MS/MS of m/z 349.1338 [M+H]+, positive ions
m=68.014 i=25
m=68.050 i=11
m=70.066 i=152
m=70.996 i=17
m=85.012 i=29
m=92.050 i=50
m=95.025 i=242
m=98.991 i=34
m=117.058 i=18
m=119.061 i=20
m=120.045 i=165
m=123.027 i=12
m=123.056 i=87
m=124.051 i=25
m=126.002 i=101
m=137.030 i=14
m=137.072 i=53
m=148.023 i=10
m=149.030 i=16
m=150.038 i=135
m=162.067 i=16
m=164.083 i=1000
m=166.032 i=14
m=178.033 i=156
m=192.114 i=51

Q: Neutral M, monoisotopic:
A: 348.1256
Q: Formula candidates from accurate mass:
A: C13H21FN4O4S (-0.7 ppm), C14H27Cl2FO4 (-1.5 ppm), C16H20N4O3S (+2.6 ppm), C9H23ClFN6O3P (+6.7 ppm), C13H24N4O3S2 (-7.1 ppm); 87 CHNOPSFCl formulas within 10 ppm
Q: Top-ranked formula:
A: C16H20N4O3S
Q: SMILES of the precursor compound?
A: CCOc1cc(N2CCCC2c2nc(C(=O)OC)c(C)s2)ncn1
Q: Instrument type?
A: Bruker timsTOF Pro 2
Q: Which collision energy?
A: 60 eV
Q: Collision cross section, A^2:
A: 178.3
